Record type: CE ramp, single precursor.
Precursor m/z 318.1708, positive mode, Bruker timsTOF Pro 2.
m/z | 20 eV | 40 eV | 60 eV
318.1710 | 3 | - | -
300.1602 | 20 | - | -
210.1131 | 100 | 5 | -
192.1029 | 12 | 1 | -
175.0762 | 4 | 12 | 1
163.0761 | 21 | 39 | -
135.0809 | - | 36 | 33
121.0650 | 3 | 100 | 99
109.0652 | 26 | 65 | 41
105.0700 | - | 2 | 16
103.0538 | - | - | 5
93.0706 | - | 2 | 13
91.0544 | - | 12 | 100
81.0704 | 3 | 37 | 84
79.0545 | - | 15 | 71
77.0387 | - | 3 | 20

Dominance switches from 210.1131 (C11H16NO3+) to 91.0544 (C7H7+) across the collision energy range.
ADDUCT	[M+H]+
FRAGMENTS	300.1602 C18H22NO3+, 210.1131 C11H16NO3+, 192.1029 C11H14NO2+, 175.0762 C11H11O2+, 163.0761 C10H11O2+, 135.0809 C9H11O+, 121.0650 C8H9O+, 109.0652 C7H9O+
FORMULA	C18H23NO4
SMILES	COc1ccccc1CC(CNC(=O)C1C2CCCC21)C(=O)O
NAME	3-({bicyclo[3.1.0]hexan-6-yl}formamido)-2-[(2-methoxyphenyl)methyl]propanoic acid
